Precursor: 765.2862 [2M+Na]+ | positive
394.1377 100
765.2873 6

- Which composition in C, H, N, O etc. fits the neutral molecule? C19H21N3O5
- Composition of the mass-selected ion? C38H42N6NaO10+
- Instrument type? Bruker timsTOF Pro 2
- Which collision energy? 20 eV
- Collision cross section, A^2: 269.1
